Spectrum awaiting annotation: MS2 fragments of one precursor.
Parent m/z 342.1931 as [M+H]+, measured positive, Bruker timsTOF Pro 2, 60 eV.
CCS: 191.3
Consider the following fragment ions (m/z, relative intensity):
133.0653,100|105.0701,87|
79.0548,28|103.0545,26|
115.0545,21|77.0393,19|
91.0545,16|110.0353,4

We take [M+H]+, so the intact neutral weighs 342.1931 - 1.0073 = 341.1858 Da.
Against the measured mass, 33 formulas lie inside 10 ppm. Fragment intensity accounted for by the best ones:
C18H23N5O2 +1.9 ppm, 100%
C13H24ClN9 +4.4 ppm, 100%
C13H21F2N9 -8.7 ppm, 100%
Fragments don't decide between C18H23N5O2 and C13H24ClN9 here. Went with C18H23N5O2 (+1.9 ppm, RDBE 10).
Peak-by-peak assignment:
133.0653 C9H9O+, loss of C9H15N5O
115.0545 C9H7+, loss of C9H17N5O2
105.0701 C8H9+, loss of C10H15N5O2
103.0545 C8H7+, loss of C10H17N5O2
91.0545 C7H7+, loss of C11H17N5O2; benzyl/tropylium
79.0548 C6H7+, loss of C12H17N5O2
77.0393 C6H5+, loss of C12H19N5O2; phenyl
Conclusion: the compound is CCc1ccccc1C(=O)N1CCC(n2cnc(C(N)=O)c2N)CC1, formula C18H23N5O2.
Similar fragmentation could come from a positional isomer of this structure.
